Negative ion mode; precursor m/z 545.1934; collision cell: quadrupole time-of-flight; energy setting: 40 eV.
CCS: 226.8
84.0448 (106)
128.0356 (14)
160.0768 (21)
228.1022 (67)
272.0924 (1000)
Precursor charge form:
[2M-H]-
Based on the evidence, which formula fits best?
C15H15NO4
Double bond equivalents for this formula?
9
Annotation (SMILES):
Cc1c(CNC(=O)C2CC2C(=O)O)oc2ccccc12
